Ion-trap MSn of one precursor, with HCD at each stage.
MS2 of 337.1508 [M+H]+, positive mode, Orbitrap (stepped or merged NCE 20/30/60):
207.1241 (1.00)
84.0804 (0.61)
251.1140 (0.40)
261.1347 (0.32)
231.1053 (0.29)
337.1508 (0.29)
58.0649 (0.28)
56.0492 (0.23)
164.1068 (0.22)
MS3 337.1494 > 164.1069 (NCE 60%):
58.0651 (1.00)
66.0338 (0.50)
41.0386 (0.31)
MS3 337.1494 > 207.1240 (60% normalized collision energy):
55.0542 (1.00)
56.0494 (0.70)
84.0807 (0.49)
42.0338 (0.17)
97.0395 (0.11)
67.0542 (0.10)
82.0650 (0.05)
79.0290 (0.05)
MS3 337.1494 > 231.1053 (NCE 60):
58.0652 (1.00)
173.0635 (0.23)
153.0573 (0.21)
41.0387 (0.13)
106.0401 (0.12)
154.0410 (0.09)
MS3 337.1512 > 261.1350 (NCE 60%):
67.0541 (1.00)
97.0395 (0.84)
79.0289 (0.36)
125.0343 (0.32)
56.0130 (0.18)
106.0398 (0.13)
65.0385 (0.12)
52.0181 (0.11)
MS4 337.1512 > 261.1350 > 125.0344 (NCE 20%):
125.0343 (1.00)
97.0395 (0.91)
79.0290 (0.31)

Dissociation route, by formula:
C15H21N4O5+ -(C5H6O4)-> C10H15N4O+
C15H21N4O5+ -(C2H4O3)-> C13H17N4O2+ -(C8H12N2)-> C5H5N2O2+
Question: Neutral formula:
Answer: C15H20N4O5
Question: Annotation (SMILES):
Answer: COCCC(=O)N1CCC(NC(=O)c2cnc(C(=O)O)cn2)CC1
